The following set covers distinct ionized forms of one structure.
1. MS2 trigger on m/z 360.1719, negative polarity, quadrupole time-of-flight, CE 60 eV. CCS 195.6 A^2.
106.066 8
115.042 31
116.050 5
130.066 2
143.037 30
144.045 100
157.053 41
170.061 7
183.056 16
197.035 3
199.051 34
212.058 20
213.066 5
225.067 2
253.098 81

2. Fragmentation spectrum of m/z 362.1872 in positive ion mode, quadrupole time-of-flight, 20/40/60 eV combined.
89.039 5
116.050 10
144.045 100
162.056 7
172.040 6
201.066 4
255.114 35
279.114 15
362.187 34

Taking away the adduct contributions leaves 361.1792 from 360.1719 as [M-H]-, 361.1799 from 362.1872 as [M+H]+.
Elemental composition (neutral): C22H23N3O2
Which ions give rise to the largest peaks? from the [M-H]- precursor, 253.098 C15H13N2O2-, 199.051 C11H7N2O2-, 144.045 C9H6NO-, 143.037 C9H5NO-, 115.042 C8H5N-
Structure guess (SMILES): Cc1ccccc1NC1CCN(C(=O)c2cc(=O)c3ccccc3[nH]2)CC1
